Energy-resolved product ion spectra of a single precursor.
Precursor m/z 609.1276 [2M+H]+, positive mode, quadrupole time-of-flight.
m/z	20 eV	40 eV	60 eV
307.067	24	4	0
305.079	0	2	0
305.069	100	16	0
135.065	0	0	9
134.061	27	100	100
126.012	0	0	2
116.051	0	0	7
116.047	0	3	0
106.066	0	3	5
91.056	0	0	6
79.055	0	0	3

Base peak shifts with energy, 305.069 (C15H14ClN2O3+) first, then 134.061 (C8H8NO+) at the top of the ramp.
Major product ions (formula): 305.069 C15H14ClN2O3+, 134.061 C8H8NO+. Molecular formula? C15H13ClN2O3. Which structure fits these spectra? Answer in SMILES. c1(C(=O)Nc2ccc(Cl)c(C(=O)O)c2)ccccc1NC.
